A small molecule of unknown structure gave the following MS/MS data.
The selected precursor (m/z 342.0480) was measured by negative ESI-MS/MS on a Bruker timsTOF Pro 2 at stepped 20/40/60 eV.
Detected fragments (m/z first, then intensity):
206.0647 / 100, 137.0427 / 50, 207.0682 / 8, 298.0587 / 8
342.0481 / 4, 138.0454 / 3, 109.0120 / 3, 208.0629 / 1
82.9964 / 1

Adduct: [M-H]-
Formula: C14H17NO5S2
Smiles: O=C(O)C1CS(=O)(=O)CCN1C(=O)c1csc2c1CCCC2
